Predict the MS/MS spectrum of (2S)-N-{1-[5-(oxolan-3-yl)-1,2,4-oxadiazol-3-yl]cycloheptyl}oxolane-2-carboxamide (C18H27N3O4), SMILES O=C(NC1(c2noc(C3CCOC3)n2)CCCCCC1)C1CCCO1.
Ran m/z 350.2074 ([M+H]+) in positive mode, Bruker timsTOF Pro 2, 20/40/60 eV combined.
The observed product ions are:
```
67.0546 / 4.2 <C5H7+>
71.0495 / 24.7 <C4H7O+>
77.0389 / 2.3
93.0705 / 7.0 <C7H9+>
95.0862 / 26.9 <C7H11+>
99.0447 / 8.9 <C5H7O2+>
109.0768 / 3.6 <C6H9N2+>
110.0974 / 2.2 <C7H12N+>
112.1128 / 35.9 <C7H14N+>
116.0716 / 17.8 <C5H10NO2+>
120.0816 / 7.0 <C8H10N+>
137.1081 / 100.0 <C8H13N2+>
210.1492 / 19.1 <C12H20NO2+>
235.1445 / 76.2 <C13H19N2O2+>
252.1699 / 5.0
350.2079 / 29.1 <C18H28N3O4+>
```
